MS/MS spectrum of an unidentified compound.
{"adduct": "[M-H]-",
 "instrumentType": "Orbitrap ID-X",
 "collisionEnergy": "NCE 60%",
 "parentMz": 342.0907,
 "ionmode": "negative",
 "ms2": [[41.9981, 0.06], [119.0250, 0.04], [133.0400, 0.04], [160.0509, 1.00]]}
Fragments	160.0509 C8H6N3O-, 41.9981 CNO-
Diagnostic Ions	41.9981 = cyanate
Formula	C17H17N3O3S
Groups	pyridine, thiophene
Smiles	Cc1ccc(CCc2nc(-c3cc4c([nH]c3=O)CCOC4)no2)s1
